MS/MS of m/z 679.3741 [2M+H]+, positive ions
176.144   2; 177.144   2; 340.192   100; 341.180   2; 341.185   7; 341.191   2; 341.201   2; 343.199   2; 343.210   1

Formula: C21H25NO3
Fragments: 340.192 C21H26NO3+
Smiles: C(c1ccccc1)C1CCN(C(=O)COc2ccc(OC)cc2)CC1
Instrument: Bruker timsTOF Pro 2
Collision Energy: 40 eV
Ccs: 271.0
